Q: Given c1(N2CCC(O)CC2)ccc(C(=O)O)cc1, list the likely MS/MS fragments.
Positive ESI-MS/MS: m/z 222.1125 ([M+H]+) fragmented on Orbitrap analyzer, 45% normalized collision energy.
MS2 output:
BEGIN PEAKS
ion 55.0541: 18 (C4H7+)
ion 56.0495: 2 (C3H6N+)
ion 59.0492: 2 (C3H7O+)
ion 106.0651: 2 (C7H8N+)
ion 118.0650: 3 (C8H8N+)
ion 148.0393: 14 (C8H6NO2+)
ion 150.0549: 100 (C8H8NO2+)
ion 164.0708: 5 (C9H10NO2+)
ion 176.0707: 12 (C10H10NO2+)
ion 204.1021: 12 (C12H14NO2+)
ion 222.1127: 20 (C12H16NO3+)
END PEAKS
